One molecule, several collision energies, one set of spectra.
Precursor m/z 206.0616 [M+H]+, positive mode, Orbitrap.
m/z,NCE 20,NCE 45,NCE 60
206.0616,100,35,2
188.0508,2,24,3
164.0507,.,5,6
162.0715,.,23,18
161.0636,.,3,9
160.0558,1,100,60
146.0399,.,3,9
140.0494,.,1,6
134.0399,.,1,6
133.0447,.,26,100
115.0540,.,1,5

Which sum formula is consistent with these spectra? C11H8FNO2
Top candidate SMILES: Cc1nc2cc(F)ccc2cc1C(=O)O
Compound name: 7-fluoro-2-methylquinoline-3-carboxylic acid
